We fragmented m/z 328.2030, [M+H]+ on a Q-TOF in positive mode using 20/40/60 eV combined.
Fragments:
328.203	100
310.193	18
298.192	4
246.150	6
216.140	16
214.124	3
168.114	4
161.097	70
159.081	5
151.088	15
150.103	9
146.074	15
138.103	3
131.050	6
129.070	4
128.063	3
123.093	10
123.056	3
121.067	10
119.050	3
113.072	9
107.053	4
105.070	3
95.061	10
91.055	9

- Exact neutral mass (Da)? 327.1947
- What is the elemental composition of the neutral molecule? C19H25N3O2
- Elemental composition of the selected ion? C19H26N3O2+
- Note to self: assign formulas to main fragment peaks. 310.193 C19H24N3O+; 216.140 C14H18NO+; 161.097 C11H13O+
- What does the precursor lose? H2O (water) to 310.193
- Can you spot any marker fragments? 121.067 = methoxybenzyl, 91.055 = benzyl/tropylium
- What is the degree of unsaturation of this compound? 9
- Enter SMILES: COc1ccc2c(c1)CC(NC1CCOC1c1nccn1C)CC2
